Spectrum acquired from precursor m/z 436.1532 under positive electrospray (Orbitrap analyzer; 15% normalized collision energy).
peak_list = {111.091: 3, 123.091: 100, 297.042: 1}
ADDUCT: [M+H]+
FORMULA: C23H22ClN5O2
SMILES: Cc1nn(C)c(C)c1CNC(=O)c1[nH]c2ccccc2c1NC(=O)c1ccc(Cl)cc1
